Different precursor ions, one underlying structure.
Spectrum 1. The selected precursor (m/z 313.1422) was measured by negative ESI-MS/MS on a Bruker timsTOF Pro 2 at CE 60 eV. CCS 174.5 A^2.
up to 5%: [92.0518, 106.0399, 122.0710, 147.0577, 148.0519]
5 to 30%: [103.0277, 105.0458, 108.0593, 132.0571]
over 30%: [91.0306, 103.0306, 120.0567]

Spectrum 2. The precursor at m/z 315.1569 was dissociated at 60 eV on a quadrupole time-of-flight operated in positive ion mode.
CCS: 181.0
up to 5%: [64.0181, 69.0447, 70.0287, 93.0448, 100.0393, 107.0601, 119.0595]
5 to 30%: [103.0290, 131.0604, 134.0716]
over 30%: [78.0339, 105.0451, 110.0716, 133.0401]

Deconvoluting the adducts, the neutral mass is 314.1495 from 313.1422 as [M-H]-; 314.1496 from 315.1569 as [M+H]+.
1. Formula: C15H18N6O2
2. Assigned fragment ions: from the [M+H]+ precursor, 134.0716 C7H8N3+, 133.0401 C7H5N2O+, 110.0716 C5H8N3+, 105.0451 C6H5N2+, 78.0339 C5H4N+
3. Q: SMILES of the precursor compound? COC1CC(c2nc(C)n[nH]2)N(C(=O)c2cc(C#N)cn2C)C1
